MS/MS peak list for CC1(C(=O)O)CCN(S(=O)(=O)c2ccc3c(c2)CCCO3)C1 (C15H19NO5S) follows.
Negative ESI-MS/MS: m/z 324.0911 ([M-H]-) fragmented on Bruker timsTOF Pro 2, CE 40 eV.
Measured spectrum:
118.009	5
120.045	2
133.066	7	C9H9O-
145.020	2
184.007	17	C7H6NO3S-
197.028	100	C9H9O3S-
212.039	74	C9H10NO3S-
280.102	70	C14H18NO3S-
CCS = 169.2
